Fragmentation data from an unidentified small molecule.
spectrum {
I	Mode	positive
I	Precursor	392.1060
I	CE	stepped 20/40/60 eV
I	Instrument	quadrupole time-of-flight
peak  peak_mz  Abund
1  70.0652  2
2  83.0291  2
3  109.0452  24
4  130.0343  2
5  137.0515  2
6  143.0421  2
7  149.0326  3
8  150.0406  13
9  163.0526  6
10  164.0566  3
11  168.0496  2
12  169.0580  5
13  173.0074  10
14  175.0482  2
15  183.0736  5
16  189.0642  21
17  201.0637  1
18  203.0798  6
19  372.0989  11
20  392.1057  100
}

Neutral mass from [M+H]+: 392.1060 - 1.0073 = 391.0987 Da.
Taking C16H17F4N3O2S from the 156 candidates at 10 ppm (+2.5 ppm error, RDBE 8).
Fragment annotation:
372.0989 C16H17F3N3O2S+, loss of hydrogen fluoride (FH)
173.0074 C7H6FO2S+, loss of C9H12F3N3
149.0326 C5H4F3N2+, loss of C11H14FNO2S
109.0452 C7H6F+, loss of C9H12F3N3O2S; fluorobenzyl
Our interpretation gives 3-fluoro-4-methyl-N-{[2-(trifluoromethyl)-5H,6H,7H,8H-imidazo[1,2-a]pyridin-6-yl]methyl}benzene-1-sulfonamide (C16H17F4N3O2S): Cc1ccc(S(=O)(=O)NCC2CCc3nc(C(F)(F)F)cn3C2)cc1F
